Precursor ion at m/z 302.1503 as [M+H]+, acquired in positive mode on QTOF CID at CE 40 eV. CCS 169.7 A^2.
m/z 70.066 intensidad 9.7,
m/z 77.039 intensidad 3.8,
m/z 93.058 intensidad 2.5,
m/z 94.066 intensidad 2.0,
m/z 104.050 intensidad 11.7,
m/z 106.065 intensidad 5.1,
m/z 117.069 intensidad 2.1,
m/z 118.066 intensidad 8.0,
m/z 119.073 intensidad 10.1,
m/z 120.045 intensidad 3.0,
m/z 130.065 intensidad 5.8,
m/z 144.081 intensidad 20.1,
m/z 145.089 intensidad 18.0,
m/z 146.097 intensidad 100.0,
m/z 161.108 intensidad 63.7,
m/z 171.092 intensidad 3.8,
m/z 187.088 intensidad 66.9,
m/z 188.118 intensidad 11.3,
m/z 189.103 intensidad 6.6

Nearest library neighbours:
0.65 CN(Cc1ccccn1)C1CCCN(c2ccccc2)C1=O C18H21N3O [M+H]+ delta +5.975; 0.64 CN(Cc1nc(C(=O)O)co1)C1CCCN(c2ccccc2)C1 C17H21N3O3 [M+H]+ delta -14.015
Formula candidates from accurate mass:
C16H19N3O3 (+1.3 ppm), C14H21F2N3S (+2.0 ppm), C14H24NO4P (-4.2 ppm), C10H24ClN3O5 (+8.6 ppm), C11H25F2N3S2 (-9.2 ppm); 31 CHNOPSFCl formulas within 10 ppm
Determine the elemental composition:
C16H19N3O3
What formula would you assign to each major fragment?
188.118 C11H14N3+, 146.097 C10H12N+, 145.089 C10H11N+, 144.081 C10H10N+, 104.050 C7H6N+
Do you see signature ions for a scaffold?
77.039 = phenyl
What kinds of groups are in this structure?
lactam; benzene ring
Write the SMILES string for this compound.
CCCc1nn(C2CCCN(c3ccccc3)C2=O)c(=O)o1
